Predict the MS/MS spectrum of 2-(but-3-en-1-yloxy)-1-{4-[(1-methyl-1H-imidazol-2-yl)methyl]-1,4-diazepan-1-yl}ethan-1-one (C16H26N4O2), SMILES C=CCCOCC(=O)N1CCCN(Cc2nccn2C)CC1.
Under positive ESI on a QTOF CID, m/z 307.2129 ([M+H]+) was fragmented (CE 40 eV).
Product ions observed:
# mz,RA %
82.0652,3
95.0605,100
100.0760,2
112.0762,3
128.0708,3
170.1184,10
182.1181,85
225.1603,5
